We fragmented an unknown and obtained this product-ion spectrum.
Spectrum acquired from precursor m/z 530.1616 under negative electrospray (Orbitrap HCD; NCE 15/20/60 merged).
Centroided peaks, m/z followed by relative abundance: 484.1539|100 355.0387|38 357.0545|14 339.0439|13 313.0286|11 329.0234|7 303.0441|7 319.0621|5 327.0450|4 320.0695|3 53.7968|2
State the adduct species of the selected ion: [M+HCOO]-. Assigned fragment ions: 484.1539 C24H24ClFN5O3-; 313.0286 C18H6ClN4-. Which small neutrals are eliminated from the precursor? CH2O2 (formic acid from the adduct) to 484.1539. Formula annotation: C24H25ClFN5O3. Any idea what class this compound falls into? Benzodiazines. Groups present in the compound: amide; tertiary amine; aniline nitrogen; benzene ring; morpholine; pyrimidine; aryl fluoride. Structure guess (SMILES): c1cc(Nc2ncnc3cc(OCCCN4CCOCC4)c(NC(=O)C=C)cc23)cc(Cl)c1F. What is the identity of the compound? Canertinib.
